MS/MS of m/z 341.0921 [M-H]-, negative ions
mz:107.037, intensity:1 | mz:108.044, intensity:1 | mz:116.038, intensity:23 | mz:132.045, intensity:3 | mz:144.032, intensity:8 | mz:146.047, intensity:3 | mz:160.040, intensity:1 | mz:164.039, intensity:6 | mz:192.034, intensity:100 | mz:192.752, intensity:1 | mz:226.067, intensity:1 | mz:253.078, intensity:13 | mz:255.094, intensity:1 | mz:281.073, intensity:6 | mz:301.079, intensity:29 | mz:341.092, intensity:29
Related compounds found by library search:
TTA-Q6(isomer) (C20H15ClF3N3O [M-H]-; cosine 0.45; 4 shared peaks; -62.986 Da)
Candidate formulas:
C12H20ClFN2O6 (0.0 ppm), C16H14F4N2O2 (+0.7 ppm), C12H20ClF5O3 (-8.0 ppm); 87 CHNOPSFCl formulas within 10 ppm
Give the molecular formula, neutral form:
C16H14F4N2O2
Peak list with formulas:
301.079 C16H11F2N2O2-, 253.078 C15H10FN2O-, 192.034 C9H5FN2O2-, 144.032 C8H4N2O-, 116.038 C7H4N2-
Identify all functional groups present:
amide; benzene ring; pyridine; trifluoromethyl; aryl fluoride
So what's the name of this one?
N-[(4-fluorophenyl)methyl]-6-methyl-4-oxo-N-(2,2,2-trifluoroethyl)-1,4-dihydropyridine-3-carboxamide
Structure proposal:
c1(F)ccc(CN(CC(F)(F)F)C(=O)c2c[nH]c(C)cc2=O)cc1
Which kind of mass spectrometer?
Bruker timsTOF Pro 2
CE:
stepped 20/40/60 eV
Collision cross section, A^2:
182.5
